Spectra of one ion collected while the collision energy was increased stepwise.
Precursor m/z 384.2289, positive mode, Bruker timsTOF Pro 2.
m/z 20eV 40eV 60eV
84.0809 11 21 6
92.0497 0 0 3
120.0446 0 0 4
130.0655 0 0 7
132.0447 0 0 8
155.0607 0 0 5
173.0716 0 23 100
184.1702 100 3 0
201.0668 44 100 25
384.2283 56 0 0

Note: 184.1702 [C11H22NO+] is the top peak at low CE, replaced by 173.0716 [C10H9N2O+] once the energy is high.
{"adduct": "[M+H]+", "fragments": "201.0668 C11H9N2O2+; 184.1702 C11H22NO+; 173.0716 C10H9N2O+; 84.0809 C5H10N+", "formula": "C22H29N3O3", "smiles": "O=C(CCc1nc2ccccc2c(=O)[nH]1)N1CCC(OC2CCCCC2)CC1"}
